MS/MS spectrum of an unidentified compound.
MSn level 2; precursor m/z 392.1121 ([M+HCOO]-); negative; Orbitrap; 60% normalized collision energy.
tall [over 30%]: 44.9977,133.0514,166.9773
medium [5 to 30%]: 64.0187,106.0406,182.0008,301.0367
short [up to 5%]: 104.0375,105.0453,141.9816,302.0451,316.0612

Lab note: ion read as [M+HCOO]-, so M = 392.1121 - 44.9982 = 347.1139 Da.
Elemental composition C16H18ClN5O2 (-2.9 ppm, RDBE 10), picked from 42 formulas within 5 ppm.
So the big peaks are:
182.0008 C8H5ClNO2-, loss of C9H14N4O2
133.0514 C6H5N4-, loss of C11H14ClNO4
Portions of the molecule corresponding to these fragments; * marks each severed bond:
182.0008 *NCc1cc(Cl)c(O*)c(OC)c1
133.0514 *c1ccc2nc(C)nn2n1
Spectrum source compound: CCOc1c(Cl)cc(CNc2ccc3nc(C)nn3n2)cc1OC, C16H18ClN5O2.
